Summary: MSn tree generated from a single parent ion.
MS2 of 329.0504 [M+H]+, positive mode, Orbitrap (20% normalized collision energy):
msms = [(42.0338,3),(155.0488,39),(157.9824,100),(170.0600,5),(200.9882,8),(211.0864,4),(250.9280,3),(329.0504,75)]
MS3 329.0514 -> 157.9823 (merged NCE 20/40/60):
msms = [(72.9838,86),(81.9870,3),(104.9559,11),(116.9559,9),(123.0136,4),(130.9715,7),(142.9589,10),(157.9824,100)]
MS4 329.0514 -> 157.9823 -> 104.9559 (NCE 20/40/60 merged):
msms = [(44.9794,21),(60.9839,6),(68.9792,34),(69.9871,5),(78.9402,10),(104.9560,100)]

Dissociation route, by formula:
C17H14ClN2OS+ -(C11H9NO)-> C6H5ClNS+ -(C3H3N)-> C3H2ClS+
Formula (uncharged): C17H13ClN2OS. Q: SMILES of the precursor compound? CC(=NNC(=O)c1cccc2ccccc12)c1ccc(Cl)s1.
